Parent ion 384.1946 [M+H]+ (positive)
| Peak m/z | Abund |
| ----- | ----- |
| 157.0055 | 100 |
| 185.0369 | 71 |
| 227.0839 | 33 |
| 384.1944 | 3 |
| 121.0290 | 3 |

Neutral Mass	383.1863
Candidate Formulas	C20H30ClNO4 (+2.6 ppm), C26H25NO2 (-3.1 ppm), C24H24F3N (+3.2 ppm), C13H24F3N7O3 (-5.1 ppm); 65 CHNOPSFCl formulas within 10 ppm
Formula	C20H30ClNO4
Smiles	CCCOc1c(Cl)cc(CN2CCOC3(CCOCC3)C2)cc1OCC
Instrument	Bruker timsTOF Pro 2
Collision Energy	stepped 20/40/60 eV
Ccs	198.8
